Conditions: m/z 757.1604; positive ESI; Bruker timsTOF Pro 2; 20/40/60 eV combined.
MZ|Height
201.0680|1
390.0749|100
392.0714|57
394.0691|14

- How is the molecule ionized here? [2M+Na]+
- Elemental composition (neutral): C17H19Cl2N3O2
- Elucidated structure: C(CNC(=O)CCc1c(C)nc(C)[nH]c1=O)c1ccc(Cl)cc1Cl
